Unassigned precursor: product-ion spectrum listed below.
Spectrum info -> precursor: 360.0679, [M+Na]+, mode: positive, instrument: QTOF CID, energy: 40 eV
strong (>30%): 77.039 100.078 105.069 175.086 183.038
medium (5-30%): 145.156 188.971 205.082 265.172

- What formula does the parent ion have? C16H16FNNaO4S+
- Major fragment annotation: 105.069 C8H9+, 77.039 C6H5+
- Which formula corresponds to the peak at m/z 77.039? C6H5+
- Characteristic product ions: 77.039 = phenyl
- Give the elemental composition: C16H16FNO4S
- Elucidated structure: CN(Cc1ccccc1F)S(=O)(=O)c1ccc2c(c1)OCCO2
- Substance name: N-[(2-fluorophenyl)methyl]-N-methyl-2,3-dihydro-1,4-benzodioxine-6-sulfonamide
